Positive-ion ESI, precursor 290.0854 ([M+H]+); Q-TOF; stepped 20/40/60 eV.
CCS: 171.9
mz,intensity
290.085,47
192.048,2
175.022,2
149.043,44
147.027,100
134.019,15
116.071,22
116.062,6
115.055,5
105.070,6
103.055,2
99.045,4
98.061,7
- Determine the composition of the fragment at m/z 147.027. C9H7S+
- Elemental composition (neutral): C15H15NO3S
- Canonical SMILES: O=C(Cc1csc2ccccc12)NC1CC(C(=O)O)C1
